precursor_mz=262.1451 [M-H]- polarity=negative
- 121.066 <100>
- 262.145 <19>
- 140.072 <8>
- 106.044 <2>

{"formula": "C15H21NO3", "fragments": "140.072 C7H10NO2-, 121.066 C8H9O-", "rdbe": "6", "smiles": "Cc1ccc(C)c(OCCN2CCC(C(=O)O)C2)c1", "instrument": "Bruker timsTOF Pro 2", "collision_energy": "stepped 20/40/60 eV", "ccs": "168.3"}
